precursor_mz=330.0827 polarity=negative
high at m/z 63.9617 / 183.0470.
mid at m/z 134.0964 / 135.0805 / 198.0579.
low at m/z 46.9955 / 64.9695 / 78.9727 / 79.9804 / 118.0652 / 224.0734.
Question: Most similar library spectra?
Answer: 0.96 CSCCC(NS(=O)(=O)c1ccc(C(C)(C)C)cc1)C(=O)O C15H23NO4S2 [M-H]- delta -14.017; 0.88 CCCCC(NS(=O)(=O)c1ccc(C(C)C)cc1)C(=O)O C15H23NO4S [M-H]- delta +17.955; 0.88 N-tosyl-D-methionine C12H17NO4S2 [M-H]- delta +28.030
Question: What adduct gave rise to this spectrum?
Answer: [M-H]-
Question: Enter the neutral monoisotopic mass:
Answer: 331.0912
Question: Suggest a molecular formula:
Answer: C14H21NO4S2
Question: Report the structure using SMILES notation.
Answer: CSCCC(NS(=O)(=O)c1ccc(C(C)C)cc1)C(=O)O
Question: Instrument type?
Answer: Orbitrap ID-X
Question: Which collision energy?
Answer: NCE 60%
